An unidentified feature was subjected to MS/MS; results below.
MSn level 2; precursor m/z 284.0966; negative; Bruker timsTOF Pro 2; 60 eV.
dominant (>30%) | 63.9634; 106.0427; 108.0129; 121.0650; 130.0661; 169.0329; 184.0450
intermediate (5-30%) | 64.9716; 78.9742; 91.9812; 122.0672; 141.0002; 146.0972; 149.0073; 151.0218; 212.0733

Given [M-H]-, one obtains M = 284.0966 + 1.0073 = 285.1039 Da.
Exam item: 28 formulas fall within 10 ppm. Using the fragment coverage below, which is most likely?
C13H19NO4S +1.4 ppm, 95%
C7H20N5O3PS +5.0 ppm, 93%
C11H18F3NO2S +10.0 ppm, 75%
best_formula=C13H19NO4S ppm_error=+1.4 rdbe=5
Going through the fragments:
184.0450 C8H10NO2S-, loss of C5H8O2
169.0329 C8H9O2S-, loss of C5H9NO2
108.0129 C2H6NO2S-, loss of C11H12O2
64.9716 HO2S-, loss of C13H17NO2
63.9634 O2S-, loss of C13H18NO2
For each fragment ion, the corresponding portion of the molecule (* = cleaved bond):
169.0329 *S(=O)(=O)c1ccccc1CC
108.0129 *N(CC)S(*)(=O)=O
Best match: CCc1ccccc1S(=O)(=O)N(CC)C(C)C(=O)O [C13H19NO4S]
